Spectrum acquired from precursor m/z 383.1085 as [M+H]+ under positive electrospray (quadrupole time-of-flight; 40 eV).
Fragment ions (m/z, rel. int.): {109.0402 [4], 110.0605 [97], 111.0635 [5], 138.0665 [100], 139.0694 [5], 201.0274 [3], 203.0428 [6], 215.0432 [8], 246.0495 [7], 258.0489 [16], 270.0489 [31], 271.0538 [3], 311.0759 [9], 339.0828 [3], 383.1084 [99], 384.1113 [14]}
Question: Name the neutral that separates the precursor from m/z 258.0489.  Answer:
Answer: C5H7N3O
Question: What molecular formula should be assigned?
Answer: C15H13F3N6O3
Question: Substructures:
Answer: pyridine, pyrimidine, trifluoromethyl
Question: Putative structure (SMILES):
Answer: Cn1c(=O)n(Cc2nnc3n2CCOC3)c(=O)c2ccc(C(F)(F)F)nc21
